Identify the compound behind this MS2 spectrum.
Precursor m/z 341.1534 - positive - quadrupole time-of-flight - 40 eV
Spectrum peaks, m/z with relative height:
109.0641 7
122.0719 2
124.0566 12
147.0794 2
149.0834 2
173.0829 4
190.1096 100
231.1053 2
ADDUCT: [M+H]+
FORMULA: C17H17FN6O
SMILES: Cc1ccc(-n2nc(C)cc2NC(=O)CCc2cncc(F)c2)nn1
